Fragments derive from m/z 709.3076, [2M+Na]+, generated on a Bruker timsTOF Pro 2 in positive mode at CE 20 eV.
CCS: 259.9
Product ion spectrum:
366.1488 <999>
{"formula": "C20H22FNO3"}
